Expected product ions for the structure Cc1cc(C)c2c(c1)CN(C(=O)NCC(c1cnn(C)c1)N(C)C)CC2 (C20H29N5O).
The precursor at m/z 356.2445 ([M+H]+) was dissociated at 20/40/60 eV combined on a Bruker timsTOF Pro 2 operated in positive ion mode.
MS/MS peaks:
m/z:
105.0701 128.0622 130.0781 133.1015 143.0858 145.1016 155.0731 162.1280 170.0969 173.0839 188.1074 311.1869
abundance:
9 6 13 6 6 53 8 5 37 19 100 86
annotation:
[C8H9+] [C10H8+] [C10H10+] [C10H13+] [C11H11+] [C11H13+] [C11H9N+] [C11H16N+] [C12H12N+] [C9H9N4+] [C12H14NO+] [C18H23N4O+]
